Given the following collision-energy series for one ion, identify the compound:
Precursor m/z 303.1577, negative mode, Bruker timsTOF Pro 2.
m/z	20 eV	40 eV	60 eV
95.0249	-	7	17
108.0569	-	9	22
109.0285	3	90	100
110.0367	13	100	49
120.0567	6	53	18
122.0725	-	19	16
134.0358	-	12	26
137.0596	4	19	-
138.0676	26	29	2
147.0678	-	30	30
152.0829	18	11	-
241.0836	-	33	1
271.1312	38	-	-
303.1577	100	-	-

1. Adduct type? [M-H]-
2. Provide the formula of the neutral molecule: C14H20N6O2
3. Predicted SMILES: CCOc1cncc(N2CC(OC)CC2c2nc(C)n[nH]2)n1
